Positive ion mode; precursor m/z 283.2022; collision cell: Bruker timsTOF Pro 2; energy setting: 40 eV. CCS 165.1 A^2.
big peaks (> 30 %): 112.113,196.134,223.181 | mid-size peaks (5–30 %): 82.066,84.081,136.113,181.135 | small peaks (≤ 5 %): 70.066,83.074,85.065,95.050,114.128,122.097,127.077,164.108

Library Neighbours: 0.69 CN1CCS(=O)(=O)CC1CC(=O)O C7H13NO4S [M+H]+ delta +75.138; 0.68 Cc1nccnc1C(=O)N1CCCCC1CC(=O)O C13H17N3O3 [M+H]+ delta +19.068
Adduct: [M+H]+
Neutral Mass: 282.1943
Candidate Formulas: C15H26N2O3 (+2.1 ppm), C13H28F2N2S (+2.8 ppm), C13H23FN6 (-6.7 ppm), C8H23FN8O2 (+7.5 ppm); 10 CHNOPSFCl formulas within 10 ppm
Formula: C15H26N2O3
Fragments: 223.181 C13H23N2O+; 196.134 C11H18NO2+; 112.113 C7H14N+
Smiles: COC(=O)C1(C)CCCN1C1CCCN(C(C)C)C1=O
